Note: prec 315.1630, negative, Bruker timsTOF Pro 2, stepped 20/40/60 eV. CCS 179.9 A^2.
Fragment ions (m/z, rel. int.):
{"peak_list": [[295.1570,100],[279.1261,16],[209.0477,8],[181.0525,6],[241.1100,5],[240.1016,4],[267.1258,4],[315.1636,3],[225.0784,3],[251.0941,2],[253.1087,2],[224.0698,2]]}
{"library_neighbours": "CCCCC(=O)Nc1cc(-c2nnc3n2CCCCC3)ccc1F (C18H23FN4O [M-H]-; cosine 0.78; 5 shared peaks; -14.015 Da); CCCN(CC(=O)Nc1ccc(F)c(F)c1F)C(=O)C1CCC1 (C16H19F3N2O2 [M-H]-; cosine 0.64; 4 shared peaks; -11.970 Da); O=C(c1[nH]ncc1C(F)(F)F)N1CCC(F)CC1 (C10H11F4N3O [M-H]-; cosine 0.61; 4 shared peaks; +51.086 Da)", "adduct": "[M-H]-", "neutral_mass": "316.1699", "candidate_formulas": "C17H21FN4O (+1.1 ppm), C12H21F5N4 (+5.2 ppm), C11H23F3N4O3 (-6.2 ppm), C11H26ClFN4O3 (+8.0 ppm), C17H26F2OS (+9.6 ppm); 26 CHNOPSFCl formulas within 10 ppm", "formula": "C17H21FN4O", "rdbe": "9", "smiles": "CC(C)c1cc(C(=O)Nc2c(F)cccc2N2CCCC2)n[nH]1"}
